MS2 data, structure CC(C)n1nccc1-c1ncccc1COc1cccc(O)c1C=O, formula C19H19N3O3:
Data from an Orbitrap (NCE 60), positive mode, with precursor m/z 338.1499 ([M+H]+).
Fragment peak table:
strong (>30%): 130.0651 131.0603 158.0711 [C9H8N3+]
medium (5-30%): 103.0542 128.0494 186.1024 [C11H12N3+]
weak (<5%): 95.0491 [C6H7O+] 104.0494 118.0524 145.0760 146.0600 159.0552 [C9H7N2O+]
